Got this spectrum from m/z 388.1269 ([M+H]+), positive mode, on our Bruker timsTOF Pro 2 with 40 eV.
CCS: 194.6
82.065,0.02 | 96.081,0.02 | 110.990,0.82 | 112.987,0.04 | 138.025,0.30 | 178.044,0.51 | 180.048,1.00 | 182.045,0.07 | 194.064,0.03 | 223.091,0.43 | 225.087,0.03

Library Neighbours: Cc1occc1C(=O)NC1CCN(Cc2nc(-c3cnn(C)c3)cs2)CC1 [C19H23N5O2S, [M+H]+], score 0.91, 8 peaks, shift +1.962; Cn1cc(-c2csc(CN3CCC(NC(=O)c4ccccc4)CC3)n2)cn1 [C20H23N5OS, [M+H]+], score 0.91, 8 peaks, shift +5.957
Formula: C18H21N5OS2
Name: N-(1-{[4-(1-methyl-1H-pyrazol-4-yl)-1,3-thiazol-2-yl]methyl}piperidin-4-yl)thiophene-3-carboxamide
Smiles: Cn1cc(-c2csc(CN3CCC(NC(=O)c4ccsc4)CC3)n2)cn1
